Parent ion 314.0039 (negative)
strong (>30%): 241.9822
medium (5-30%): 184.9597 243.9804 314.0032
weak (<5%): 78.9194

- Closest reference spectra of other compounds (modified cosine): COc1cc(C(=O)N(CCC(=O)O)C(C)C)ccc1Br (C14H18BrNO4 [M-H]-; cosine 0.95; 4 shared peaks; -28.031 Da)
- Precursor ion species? [M-H]-
- Based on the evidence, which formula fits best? C12H14BrNO4
- Are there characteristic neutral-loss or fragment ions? 78.9194 = bromide
- double_bond_equivalents: 6
- Name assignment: 3-[1-(4-bromo-3-methoxyphenyl)-N-methylformamido]propanoic acid
- Candidate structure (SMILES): COc1cc(C(=O)N(C)CCC(=O)O)ccc1Br
- Which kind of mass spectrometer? Bruker timsTOF Pro 2
- CE: 20 eV
- Collision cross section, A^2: 163.6
